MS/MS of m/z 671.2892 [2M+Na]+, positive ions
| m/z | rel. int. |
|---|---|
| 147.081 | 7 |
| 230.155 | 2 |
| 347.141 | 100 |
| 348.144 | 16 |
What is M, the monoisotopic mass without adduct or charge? 324.1508
Best-fit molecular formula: C16H24N2O3S
Peak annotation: 147.081 C10H11O+
What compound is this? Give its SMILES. CCCc1ccc(C(=O)N2CCCC(S(=O)(=O)NC)C2)cc1
Instrument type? Bruker timsTOF Pro 2
Which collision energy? 60 eV
CCS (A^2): 258.0
